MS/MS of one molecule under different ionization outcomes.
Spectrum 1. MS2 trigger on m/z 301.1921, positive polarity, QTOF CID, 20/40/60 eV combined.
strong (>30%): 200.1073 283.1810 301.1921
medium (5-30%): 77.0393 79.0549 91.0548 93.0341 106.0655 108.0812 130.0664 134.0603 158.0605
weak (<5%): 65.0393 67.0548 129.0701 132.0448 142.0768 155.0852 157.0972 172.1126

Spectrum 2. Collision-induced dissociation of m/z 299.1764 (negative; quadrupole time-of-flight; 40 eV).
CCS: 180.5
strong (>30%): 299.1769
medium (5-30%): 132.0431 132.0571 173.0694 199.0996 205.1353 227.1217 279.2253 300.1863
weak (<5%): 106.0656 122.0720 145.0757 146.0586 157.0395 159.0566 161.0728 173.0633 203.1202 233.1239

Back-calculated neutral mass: 300.1848 from 301.1921 as [M+H]+; 300.1837 from 299.1764 as [M-H]-.
FORMULA: C18H24N2O2
FRAGMENTS: from the [M+H]+ precursor, 283.1810 C18H23N2O+; 200.1073 C13H14NO+; 108.0812 C7H10N+; 106.0655 C7H8N+; 91.0548 C7H7+
SMILES: O=C(Nc1cccc(CN2CCC(O)CC2)c1)C1CC=CC1
